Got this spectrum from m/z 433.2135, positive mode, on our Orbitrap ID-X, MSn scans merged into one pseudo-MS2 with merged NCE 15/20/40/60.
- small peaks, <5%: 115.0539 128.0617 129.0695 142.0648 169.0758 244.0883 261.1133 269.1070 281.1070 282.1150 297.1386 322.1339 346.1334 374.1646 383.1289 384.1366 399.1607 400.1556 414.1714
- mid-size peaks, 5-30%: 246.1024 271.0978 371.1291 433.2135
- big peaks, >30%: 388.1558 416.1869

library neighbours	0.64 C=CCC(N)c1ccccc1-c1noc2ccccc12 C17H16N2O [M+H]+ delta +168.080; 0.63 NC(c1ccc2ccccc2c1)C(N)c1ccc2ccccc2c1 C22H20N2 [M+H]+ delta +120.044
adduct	[M+H]+
neutral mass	432.2062
candidate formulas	C27H24N6 (0.0 ppm), C19H25F5N6 (+0.3 ppm), C19H36F3O3PS (-2.9 ppm), C24H30F2N2OS (+3.5 ppm); 66 CHNOPSFCl formulas within 5 ppm
formula	C27H24N6
class	Organoheterocyclic compounds > Pyridines and derivatives > Phenylpyridines
smiles	C1(N)(c2ccc(-n3c(-c4cccnc4N)nc4ccc(-c5ccccc5)nc43)cc2)CCC1
name	miransertib
